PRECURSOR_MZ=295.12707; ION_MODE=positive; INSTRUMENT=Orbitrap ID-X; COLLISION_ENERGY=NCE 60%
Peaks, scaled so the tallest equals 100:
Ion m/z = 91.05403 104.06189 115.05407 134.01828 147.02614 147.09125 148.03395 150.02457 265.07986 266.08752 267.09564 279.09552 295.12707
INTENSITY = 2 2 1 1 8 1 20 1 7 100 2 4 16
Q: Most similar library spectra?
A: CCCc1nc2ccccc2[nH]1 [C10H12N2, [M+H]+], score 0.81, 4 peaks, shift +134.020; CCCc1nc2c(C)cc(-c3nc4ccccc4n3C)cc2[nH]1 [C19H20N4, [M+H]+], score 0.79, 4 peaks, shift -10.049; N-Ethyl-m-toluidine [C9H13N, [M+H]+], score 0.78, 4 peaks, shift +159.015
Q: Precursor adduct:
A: [M+H]+
Q: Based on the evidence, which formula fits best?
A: C18H18N2S
Q: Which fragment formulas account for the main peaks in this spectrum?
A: 279.09552 C17H15N2S+; 266.08752 C16H14N2S+; 265.07986 C16H13N2S+
Q: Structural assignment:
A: CCCc1cc(-c2nc(-c3ccc(C)cc3)cs2)ccn1
Q: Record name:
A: Fatostatin
